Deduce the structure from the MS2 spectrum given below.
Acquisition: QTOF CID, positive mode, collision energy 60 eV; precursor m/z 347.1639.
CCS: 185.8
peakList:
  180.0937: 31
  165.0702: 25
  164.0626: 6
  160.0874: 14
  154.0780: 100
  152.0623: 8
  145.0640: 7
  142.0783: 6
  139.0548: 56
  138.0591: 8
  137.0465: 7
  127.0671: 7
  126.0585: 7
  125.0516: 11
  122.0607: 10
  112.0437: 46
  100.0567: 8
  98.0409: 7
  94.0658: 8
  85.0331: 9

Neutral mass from [M+H]+: 347.1639 - 1.0073 = 346.1566 Da.
Neutral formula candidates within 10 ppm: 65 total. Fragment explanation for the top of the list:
C13H20F2N6O3 +0.4 ppm, 85%
C17H23N4O2P +2.2 ppm, 92%
C16H19FN6O2 +3.7 ppm, 98%
The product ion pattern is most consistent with C16H19FN6O2 (mass error +3.7 ppm, RDBE 10).
Peak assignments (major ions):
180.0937 C9H11FN3+, loss of C7H9N3O2
160.0874 C9H10N3+, loss of C7H10FN3O2
154.0780 C7H9FN3+, loss of C9H11N3O2
152.0623 C7H7FN3+, loss of C9H13N3O2
138.0591 C7H7FN2+, loss of C9H13N4O2
127.0671 C6H8FN2+, loss of C10H12N4O2
126.0585 C6H7FN2+, loss of C10H13N4O2
125.0516 C6H6FN2+, loss of C10H14N4O2
112.0437 C5H5FN2+, loss of C11H15N4O2
Fragments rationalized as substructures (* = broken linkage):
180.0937 *C1CN(c2ncnc(CC)c2F)C1
160.0874 *c1c(CC)ncnc1N1CC(*)C1
127.0671 *c1ncnc(CC)c1F
126.0585 *c1ncnc(CC)c1F
With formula C16H19FN6O2, the structure that explains the spectrum is CCc1ncnc(N2CC(N3CC(c4nc(C)no4)CC3=O)C2)c1F.
